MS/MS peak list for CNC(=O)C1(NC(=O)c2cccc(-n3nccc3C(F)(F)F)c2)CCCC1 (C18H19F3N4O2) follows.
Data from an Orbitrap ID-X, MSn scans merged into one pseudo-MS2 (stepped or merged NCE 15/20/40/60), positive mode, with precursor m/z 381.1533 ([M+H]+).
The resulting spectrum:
75.0229|0.05[C6H3+] 114.0338|0.04 116.0495|0.18 142.0526|0.09[C9H6N2+] 184.0369|0.04 191.0415|0.47[C10H5F2N2+] 202.0475|0.09 211.0479|0.43[C10H6F3N2+]
229.0586|0.10 239.0428|1.00[C11H6F3N2O+] 322.1163|0.62[C16H15F3N3O+] 350.1111|0.30[C17H15F3N3O2+]
